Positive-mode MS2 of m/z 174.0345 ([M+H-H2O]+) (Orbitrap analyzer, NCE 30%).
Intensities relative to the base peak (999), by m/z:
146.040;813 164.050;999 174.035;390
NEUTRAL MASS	191.0383
FRAGMENTS	146.040 C9H5FN+
NEUTRAL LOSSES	CO (carbon monoxide) to 146.040
FORMULA	C10H6FNO2
RDBE	8
SMILES	O=C(O)c1cc(F)cc2cccnc12
